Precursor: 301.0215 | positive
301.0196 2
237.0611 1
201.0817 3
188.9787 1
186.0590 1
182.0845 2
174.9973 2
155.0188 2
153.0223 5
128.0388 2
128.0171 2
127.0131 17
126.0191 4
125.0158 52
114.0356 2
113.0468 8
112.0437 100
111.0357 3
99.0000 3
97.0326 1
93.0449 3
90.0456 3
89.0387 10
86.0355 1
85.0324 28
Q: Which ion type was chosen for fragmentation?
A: [M+H]+
Q: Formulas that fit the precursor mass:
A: C7H13ClF3O5P (+0.3 ppm), C12H10ClFN2O2S (+2.2 ppm), C7H5ClF4N6O (-2.4 ppm), C12H4N4O6 (+3.8 ppm); 77 CHNOPSFCl formulas within 10 ppm
Q: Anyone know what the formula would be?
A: C12H10ClFN2O2S
Q: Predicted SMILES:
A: Cc1ccc(Cl)c(S(=O)(=O)Nc2ccncc2F)c1
Q: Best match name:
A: 2-chloro-N-(3-fluoropyridin-4-yl)-5-methylbenzene-1-sulfonamide
Q: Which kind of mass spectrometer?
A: Bruker timsTOF Pro 2
Q: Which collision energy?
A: 40 eV
Q: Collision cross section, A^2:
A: 163.7
